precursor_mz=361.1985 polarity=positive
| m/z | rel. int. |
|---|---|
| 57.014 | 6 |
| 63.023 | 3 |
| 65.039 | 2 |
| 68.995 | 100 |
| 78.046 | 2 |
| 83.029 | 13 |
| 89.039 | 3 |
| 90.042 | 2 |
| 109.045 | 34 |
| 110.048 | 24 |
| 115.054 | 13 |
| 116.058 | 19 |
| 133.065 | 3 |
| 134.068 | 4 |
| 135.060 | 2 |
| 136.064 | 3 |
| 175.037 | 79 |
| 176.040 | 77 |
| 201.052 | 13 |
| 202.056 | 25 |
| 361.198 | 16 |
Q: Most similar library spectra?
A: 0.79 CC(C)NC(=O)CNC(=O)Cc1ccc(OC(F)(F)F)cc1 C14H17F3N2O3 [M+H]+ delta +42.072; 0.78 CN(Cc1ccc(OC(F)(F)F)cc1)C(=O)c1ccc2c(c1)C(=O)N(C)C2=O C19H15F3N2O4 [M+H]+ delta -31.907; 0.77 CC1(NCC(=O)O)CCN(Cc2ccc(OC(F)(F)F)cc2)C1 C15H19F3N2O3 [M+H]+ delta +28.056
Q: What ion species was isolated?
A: [M+Na]+
Q: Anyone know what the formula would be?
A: C19H30O5
Q: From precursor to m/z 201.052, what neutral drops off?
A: C9H20O2
Q: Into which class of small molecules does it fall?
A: Organoheterocyclic compounds / Benzodioxoles
Q: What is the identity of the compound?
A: Piperonyl butoxide
Q: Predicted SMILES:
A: CCCCOCCOCCOCc1cc2c(cc1CCC)OCO2
Q: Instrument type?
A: Orbitrap ID-X, MSn scans merged into one pseudo-MS2
Q: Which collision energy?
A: stepped or merged NCE 20/30/40/60
